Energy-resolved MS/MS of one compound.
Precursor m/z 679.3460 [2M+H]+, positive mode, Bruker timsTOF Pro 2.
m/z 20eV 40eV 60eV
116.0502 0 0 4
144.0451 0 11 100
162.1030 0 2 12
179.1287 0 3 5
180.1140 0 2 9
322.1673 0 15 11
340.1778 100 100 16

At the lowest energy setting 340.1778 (C18H22N5O2+) is the base peak; at the highest, 144.0451 (C9H6NO+) is.
1. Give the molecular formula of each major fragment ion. 340.1778 C18H22N5O2+; 322.1673 C18H20N5O+; 162.1030 C9H12N3+; 144.0451 C9H6NO+
2. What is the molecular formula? C18H21N5O2
3. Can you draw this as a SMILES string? Cn1cnnc1C1CC(O)C(CNC(=O)c2cccc3[nH]ccc23)C1
